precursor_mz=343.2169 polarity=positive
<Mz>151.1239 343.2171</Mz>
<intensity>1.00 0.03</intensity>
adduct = [M+H]+
neutral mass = 342.2089
candidate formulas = C9H30N10S2 (0.0 ppm), C14H24F2N8 (+1.2 ppm), C13H31FN4O3S (-1.4 ppm), C16H30N4O2S (+2.0 ppm), C14H32FN2O4P (+3.7 ppm); 29 CHNOPSFCl formulas within 10 ppm
formula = C16H30N4O2S
fragments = 151.1239 C9H15N2+
name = N-{1-[(3-tert-butyl-1-methyl-1H-pyrazol-4-yl)methyl]piperidin-4-yl}-N-methylmethanesulfonamide
smiles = CN(C1CCN(Cc2cn(C)nc2C(C)(C)C)CC1)S(C)(=O)=O
instrument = Bruker timsTOF Pro 2
collision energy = 20 eV
ccs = 183.8
